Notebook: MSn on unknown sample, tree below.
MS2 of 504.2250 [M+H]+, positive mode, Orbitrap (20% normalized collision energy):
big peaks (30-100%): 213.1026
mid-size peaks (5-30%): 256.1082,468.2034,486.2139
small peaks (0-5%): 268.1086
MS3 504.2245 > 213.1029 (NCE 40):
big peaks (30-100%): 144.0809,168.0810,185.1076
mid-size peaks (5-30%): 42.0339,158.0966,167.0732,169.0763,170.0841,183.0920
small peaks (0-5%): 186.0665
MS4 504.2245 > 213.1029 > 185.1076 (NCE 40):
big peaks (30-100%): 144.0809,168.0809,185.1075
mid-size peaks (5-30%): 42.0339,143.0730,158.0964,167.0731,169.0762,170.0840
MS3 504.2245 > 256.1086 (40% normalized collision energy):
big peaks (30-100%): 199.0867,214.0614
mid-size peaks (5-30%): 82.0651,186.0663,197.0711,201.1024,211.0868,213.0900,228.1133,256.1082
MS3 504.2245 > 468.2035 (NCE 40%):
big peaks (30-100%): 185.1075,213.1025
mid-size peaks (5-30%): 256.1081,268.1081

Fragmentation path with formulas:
C27H30N5O5+ -(C14H17N3O4)-> C13H13N2O+ -(CO)-> C12H13N2+
C27H30N5O5+ -(C13H16N2O3)-> C14H14N3O2+
C27H30N5O5+ -(H4O2)-> C27H26N5O3+
formula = C27H29N5O5
class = Diazanaphthalenes / Benzodiazines
smiles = CC(C)C1(O)NC(=O)C(CC2(O)c3ccccc3N3C(=O)C(C)(C)NC32)n2c1nc1ccccc1c2=O
name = Scequinadoline I
reported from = Pseudallescheria boydii
